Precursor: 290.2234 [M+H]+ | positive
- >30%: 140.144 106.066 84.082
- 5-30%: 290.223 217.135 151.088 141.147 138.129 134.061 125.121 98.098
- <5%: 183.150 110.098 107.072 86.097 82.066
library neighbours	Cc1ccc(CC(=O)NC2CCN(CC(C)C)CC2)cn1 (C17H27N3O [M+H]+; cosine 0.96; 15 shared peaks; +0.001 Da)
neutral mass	289.2154
formula	C17H27N3O
fragments	217.135 C13H17N2O+, 151.088 C8H11N2O+, 140.144 C9H18N+, 138.129 C9H16N+, 134.061 C8H8NO+, 106.066 C7H8N+, 98.098 C6H12N+, 84.082 C5H10N+
smiles	CC(C)CN1CCC(NC(=O)C(C)c2cccnc2)CC1
instrument	Bruker timsTOF Pro 2
collision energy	40 eV
ccs	172.7
